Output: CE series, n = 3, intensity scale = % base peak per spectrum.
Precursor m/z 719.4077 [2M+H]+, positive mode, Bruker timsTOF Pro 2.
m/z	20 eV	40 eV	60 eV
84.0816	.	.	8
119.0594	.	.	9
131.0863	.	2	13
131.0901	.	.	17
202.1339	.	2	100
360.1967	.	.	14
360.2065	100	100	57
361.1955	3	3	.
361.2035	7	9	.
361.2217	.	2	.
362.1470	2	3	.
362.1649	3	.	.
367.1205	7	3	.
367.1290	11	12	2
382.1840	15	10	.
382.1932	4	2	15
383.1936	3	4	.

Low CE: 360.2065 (C23H26N3O+) most intense. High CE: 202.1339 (C12H16N3+) most intense.
Which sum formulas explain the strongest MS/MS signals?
360.2065 C23H26N3O+; 202.1339 C12H16N3+; 131.0863 C10H11+
Formula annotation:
C23H25N3O
Translate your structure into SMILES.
C1(c2c[nH]c3ncccc23)CCN(C(=O)C2CCCc3ccccc32)CC1
